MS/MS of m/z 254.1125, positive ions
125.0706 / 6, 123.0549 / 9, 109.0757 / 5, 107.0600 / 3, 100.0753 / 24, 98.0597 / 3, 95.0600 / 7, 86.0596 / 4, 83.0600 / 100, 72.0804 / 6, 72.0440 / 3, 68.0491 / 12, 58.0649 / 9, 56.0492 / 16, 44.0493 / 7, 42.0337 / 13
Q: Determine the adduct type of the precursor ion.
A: [M+H]+
Q: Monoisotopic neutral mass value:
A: 253.1063
Q: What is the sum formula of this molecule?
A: C11H15N3O4
Q: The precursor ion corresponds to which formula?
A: C11H16N3O4+
Q: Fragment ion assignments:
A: 100.0753 C5H10NO+; 83.0600 C4H7N2+; 56.0492 C3H6N+
Q: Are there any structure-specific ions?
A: 100.0753 = methylene-morpholinium
Q: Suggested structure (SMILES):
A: CCN1C(=O)COC(C(=O)O)C1c1ccnn1C
Q: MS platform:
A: Orbitrap ID-X
Q: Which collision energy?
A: 60% (normalized)
